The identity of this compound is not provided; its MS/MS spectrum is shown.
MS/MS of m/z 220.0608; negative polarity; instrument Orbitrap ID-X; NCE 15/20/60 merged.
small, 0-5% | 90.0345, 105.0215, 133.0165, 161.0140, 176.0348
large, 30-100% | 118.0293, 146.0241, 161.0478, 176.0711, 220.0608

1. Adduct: [M-H]-
2. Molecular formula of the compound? C11H11NO4
3. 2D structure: COc1cc(OC)c2[nH]c(C(=O)O)cc2c1
